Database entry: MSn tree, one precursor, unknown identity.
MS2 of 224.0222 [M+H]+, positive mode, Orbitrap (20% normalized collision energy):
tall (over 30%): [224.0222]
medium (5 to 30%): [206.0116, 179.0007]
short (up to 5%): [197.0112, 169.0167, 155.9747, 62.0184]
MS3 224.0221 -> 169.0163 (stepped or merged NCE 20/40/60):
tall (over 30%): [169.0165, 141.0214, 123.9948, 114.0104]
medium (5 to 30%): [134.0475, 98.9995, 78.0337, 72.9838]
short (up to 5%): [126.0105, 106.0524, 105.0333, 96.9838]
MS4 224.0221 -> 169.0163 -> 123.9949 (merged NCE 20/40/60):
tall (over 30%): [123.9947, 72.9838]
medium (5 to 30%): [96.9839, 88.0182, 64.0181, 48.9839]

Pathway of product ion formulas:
C9H7ClN3O2+ -(C2HNO)-> C7H6ClN2O+ -(CH3NO)-> C6H3ClN+
Chemical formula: C9H6ClN3O2. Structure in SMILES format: O=C(O)c1cc(Cl)ccc1-n1cncn1. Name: 5-CHLORO-2-(1H-1,2,4-TRIAZOL-1-YL)BENZOIC ACID.
